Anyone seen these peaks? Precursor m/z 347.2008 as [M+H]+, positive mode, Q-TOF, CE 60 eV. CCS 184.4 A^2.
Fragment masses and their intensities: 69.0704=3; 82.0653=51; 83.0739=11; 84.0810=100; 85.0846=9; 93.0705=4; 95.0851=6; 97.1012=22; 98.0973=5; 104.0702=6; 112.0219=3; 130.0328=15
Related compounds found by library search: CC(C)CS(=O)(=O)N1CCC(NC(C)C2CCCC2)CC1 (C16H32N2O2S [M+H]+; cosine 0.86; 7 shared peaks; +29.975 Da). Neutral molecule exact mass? 346.1926. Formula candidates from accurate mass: C16H27F5O2 (+1.2 ppm), C16H30N2O4S (+2.6 ppm), C13H28F2N2O6 (+5.7 ppm), C9H27FN8O3S (+7.0 ppm); 37 CHNOPSFCl formulas within 10 ppm. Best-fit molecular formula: C16H30N2O4S. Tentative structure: CCN(CC(=O)O)C1CCN(S(=O)(=O)CC2CCCCC2)CC1.
